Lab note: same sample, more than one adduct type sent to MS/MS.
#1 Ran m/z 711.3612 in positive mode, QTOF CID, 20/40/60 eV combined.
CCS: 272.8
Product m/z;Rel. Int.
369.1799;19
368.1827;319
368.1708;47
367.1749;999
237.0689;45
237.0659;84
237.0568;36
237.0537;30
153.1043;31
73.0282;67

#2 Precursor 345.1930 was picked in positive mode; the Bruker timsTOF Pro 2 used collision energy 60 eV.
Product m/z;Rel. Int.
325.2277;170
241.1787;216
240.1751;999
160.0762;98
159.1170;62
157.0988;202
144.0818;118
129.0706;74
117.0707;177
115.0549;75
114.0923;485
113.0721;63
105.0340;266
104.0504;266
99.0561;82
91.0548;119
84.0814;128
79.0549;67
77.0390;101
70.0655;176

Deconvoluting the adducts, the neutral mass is 344.1860 from 711.3612 as [2M+Na]+, 344.1857 from 345.1930 as [M+H]+.
{"formula": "C18H24N4O3", "fragments": "from the [M+H]+ precursor, 157.0988 C7H13N2O2+, 144.0818 C10H10N+, 114.0923 C6H12NO+, 84.0814 C5H10N+, 70.0655 C4H8N+", "smiles": "O=C(NCCc1coc(-c2ccccc2)n1)NCCN1CCOCC1"}
